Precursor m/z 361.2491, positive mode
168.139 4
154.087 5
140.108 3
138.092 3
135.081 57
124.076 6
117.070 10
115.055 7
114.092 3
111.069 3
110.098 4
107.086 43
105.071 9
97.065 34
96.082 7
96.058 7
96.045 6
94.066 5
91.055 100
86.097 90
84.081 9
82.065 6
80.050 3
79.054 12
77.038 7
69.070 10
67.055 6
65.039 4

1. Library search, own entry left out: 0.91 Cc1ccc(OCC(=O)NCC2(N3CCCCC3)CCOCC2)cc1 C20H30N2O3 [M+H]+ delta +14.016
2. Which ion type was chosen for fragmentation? [M+H]+
3. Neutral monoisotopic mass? 360.2413
4. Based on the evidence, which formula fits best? C21H32N2O3
5. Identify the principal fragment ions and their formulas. 135.081 C9H11O+, 91.055 C7H7+, 86.097 C5H12N+
6. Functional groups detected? amide; tertiary amine; benzene ring; piperidine
7. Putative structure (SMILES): Cc1ccc(OC(C)C(=O)NCC2(N3CCCCC3)CCOCC2)cc1
8. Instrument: Bruker timsTOF Pro 2
9. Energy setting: 60 eV
10. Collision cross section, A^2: 187.7
